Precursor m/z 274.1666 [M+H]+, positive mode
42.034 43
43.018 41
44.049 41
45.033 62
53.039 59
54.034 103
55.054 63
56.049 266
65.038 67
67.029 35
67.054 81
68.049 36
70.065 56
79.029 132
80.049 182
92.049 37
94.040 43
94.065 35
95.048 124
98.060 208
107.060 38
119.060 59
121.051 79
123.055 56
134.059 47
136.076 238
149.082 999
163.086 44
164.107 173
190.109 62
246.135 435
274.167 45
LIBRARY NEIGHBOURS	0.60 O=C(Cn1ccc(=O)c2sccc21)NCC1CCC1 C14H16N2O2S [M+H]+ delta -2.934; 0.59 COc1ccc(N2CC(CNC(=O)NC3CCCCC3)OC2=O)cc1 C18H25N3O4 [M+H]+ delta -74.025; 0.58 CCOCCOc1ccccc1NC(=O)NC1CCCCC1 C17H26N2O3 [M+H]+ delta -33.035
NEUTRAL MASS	273.1590
CANDIDATE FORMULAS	C6H21ClFN9 (+0.3 ppm), C14H19N5O (+1.3 ppm), C14H27NS2 (+3.0 ppm); 5 CHNOPSFCl formulas within 5 ppm
FORMULA	C14H19N5O
PRECURSOR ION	C14H20N5O+
SMILES	CCc1nnc2ccc(N3CCOC4(CCC4)C3)nn12
INSTRUMENT	Orbitrap ID-X
COLLISION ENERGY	NCE 60%
